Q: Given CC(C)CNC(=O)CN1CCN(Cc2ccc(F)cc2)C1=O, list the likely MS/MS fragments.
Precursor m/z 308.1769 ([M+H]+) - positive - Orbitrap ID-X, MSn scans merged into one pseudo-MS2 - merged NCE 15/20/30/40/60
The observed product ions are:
ProductMz;abundance;annotation
308.177;178;C16H23FN3O2+
235.088;283;C12H12FN2O2+
207.093;530;C11H12FN2O+
109.045;999;C7H6F+
83.029;220;
63.023;48;
59.029;34;
57.013;100;
